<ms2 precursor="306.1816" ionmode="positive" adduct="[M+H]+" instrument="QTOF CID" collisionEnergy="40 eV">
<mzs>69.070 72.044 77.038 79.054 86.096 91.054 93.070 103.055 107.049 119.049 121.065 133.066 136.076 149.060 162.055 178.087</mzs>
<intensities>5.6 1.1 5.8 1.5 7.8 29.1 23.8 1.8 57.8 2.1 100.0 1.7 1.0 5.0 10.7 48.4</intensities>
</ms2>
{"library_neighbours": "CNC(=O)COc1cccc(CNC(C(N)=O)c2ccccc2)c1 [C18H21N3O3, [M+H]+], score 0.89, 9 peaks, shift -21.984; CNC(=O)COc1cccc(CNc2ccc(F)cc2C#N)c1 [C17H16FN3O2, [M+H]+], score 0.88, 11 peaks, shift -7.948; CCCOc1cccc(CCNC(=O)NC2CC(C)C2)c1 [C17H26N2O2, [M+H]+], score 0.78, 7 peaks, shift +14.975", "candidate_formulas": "C16H23N3O3 (+1.3 ppm), C15H28ClNO3 (-4.7 ppm), C16H26ClF2N (+7.0 ppm), C16H23F4N (-7.7 ppm); 15 CHNOPSFCl formulas within 10 ppm", "formula": "C16H23N3O3", "precursor_ion": "C16H24N3O3+", "fragments": "178.087 C10H12NO2+, 121.065 C8H9O+, 107.049 C7H7O+, 93.070 C7H9+, 91.054 C7H7+", "diagnostic_ions": "91.054 = benzyl/tropylium, 77.038 = phenyl", "smiles": "CNC(=O)COc1cccc(CNC(=O)NCC2CC2C)c1"}
